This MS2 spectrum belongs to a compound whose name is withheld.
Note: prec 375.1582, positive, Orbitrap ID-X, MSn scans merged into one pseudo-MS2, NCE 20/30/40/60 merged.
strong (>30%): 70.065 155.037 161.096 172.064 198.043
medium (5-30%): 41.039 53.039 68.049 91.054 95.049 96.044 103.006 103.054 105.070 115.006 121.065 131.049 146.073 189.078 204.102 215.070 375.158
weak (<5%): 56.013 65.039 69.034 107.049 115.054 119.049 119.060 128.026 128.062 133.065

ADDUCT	[M+H]+
NEUTRAL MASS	374.1510
DIAGNOSTIC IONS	70.065 = pyrrolinium (proline/pyrrolidine immonium)
FORMULA	C19H23ClN4O2
GROUPS	methoxy; urea; benzene ring; pyrrolidine; pyrazole; aryl chloride
SMILES	c1ccc(C2(CNC(=O)N3CCC(n4cc(Cl)cn4)C3)CC2)c(OC)c1
